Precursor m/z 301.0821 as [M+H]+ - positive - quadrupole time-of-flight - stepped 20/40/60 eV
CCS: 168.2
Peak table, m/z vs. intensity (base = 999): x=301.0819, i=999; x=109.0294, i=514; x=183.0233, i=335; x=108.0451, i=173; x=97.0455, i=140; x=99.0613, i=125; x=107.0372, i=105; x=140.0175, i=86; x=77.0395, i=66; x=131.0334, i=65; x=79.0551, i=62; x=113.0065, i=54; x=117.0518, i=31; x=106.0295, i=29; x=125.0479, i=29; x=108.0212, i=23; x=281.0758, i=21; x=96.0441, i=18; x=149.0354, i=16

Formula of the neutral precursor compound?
C13H14F2N2O2S
Q: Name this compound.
2-{[(3,3-difluorocyclopentyl)methyl]sulfanyl}-5-(2-methylfuran-3-yl)-1,3,4-oxadiazole
Output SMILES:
c1cc(-c2nnc(SCC3CCC(F)(F)C3)o2)c(C)o1
